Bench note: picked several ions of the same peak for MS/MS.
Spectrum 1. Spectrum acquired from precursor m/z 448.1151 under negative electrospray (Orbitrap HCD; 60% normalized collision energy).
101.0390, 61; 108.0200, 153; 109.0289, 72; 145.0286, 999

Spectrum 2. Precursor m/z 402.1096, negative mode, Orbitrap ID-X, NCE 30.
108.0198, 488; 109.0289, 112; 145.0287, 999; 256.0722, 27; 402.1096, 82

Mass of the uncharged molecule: 403.1169 from 448.1151 as [M+HCOO]-; 403.1169 from 402.1096 as [M-H]-.
1. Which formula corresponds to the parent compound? C22H17N3O5
2. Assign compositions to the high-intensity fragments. from the [M+HCOO]- precursor, 109.0289 C6H5O2-; 108.0200 C4H2N3O-; 101.0390 C8H5-
3. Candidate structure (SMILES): O=C(Nc1cnn(CC2COc3ccccc3O2)c1)c1cc(=O)c2ccccc2o1
